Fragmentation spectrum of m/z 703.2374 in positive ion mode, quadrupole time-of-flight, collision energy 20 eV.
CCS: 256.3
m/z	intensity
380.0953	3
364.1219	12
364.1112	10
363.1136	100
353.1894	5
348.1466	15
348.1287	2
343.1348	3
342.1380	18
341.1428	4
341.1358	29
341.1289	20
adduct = [2M+Na]+
formula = C19H20N2O2S
fragments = 363.1136 C19H20N2NaO2S+
